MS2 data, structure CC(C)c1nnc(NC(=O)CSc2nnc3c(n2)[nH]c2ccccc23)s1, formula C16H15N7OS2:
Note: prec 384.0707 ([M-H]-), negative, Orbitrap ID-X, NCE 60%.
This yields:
BIG PEAKS (30-100%) | 142.0399
MID-SIZE PEAKS (5-30%) | 57.9750; 72.9857; 185.0162; 209.0561
SMALL PEAKS (0-5%) | 72.9746; 84.9856; 201.0223; 241.0173
